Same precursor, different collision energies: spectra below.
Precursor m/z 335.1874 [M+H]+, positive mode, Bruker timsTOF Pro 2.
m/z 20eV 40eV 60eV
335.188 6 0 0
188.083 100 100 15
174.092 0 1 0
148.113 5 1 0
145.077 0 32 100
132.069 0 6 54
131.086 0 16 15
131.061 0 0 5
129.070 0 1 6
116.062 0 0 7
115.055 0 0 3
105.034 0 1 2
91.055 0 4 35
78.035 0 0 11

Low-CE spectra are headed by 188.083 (C10H10N3O+); high-CE spectra are headed by 145.077 (C9H9N2+).
Fragments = 188.083 C10H10N3O+, 145.077 C9H9N2+, 132.069 C8H8N2+, 131.086 C10H11+, 91.055 C7H7+, 78.035 C5H4N+
Formula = C20H22N4O
Name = N-(2-{imidazo[1,2-a]pyridin-2-yl}ethyl)-2-phenylpyrrolidine-1-carboxamide
Smiles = C1(c2ccccc2)CCCN1C(=O)NCCc1cn2ccccc2n1
